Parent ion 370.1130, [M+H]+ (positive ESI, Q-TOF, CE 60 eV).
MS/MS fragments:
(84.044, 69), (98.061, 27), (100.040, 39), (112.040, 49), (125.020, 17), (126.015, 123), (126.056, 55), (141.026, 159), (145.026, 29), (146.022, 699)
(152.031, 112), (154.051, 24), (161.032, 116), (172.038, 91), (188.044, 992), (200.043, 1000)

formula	C15H14F3N5O3
smiles	O=C(CCN1C(=O)CCC1=O)NCc1nnc2ccc(C(F)(F)F)cn12
name	3-(2,5-dioxopyrrolidin-1-yl)-N-{[6-(trifluoromethyl)-[1,2,4]triazolo[4,3-a]pyridin-3-yl]methyl}propanamide
